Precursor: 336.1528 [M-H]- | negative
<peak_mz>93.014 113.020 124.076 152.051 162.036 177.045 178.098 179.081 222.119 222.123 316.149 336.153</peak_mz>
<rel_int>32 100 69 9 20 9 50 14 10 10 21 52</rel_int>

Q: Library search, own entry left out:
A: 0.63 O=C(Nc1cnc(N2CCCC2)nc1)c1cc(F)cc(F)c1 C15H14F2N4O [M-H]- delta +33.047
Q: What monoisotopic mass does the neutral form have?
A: 337.1602
Q: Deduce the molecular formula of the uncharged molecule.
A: C17H21F2N3O2
Q: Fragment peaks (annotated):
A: 178.098 C9H12N3O-; 124.076 C7H10NO-; 113.020 C6H3F2-
Q: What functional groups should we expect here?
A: urea, benzene ring, aryl fluoride
Q: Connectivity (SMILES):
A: C(C)(NC(=O)NCc1nc(C(C)(C)C)co1)c1cccc(F)c1F
Q: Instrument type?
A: Bruker timsTOF Pro 2
Q: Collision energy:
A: stepped 20/40/60 eV
Q: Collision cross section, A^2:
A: 187.6
